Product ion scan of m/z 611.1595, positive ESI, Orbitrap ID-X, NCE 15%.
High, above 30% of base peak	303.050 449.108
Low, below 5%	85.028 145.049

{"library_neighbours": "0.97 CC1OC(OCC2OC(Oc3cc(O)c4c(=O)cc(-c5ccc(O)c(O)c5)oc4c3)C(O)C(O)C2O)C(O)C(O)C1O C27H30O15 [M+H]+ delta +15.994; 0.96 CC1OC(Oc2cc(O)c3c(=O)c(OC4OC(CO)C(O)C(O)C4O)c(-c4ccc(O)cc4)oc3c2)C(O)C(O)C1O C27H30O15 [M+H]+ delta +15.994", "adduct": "[M+H]+", "formula": "C27H30O16", "fragments": "449.108 C21H21O11+, 303.050 C15H11O7+", "neutral_losses": "C6H10O5 (an anhydrohexose) to 449.108", "class": "Phenylpropanoids and polyketides > Flavonoids", "np_class": "Shikimates and Phenylpropanoids; Flavonoids", "smiles": "CC1OC(Oc2cc(O)c3c(=O)c(OC4OC(CO)C(O)C(O)C4O)c(-c4ccc(O)cc4)oc3c2O)C(O)C(O)C1O", "name": "Sinocrassoside C1", "main_family": "Crassulaceae"}
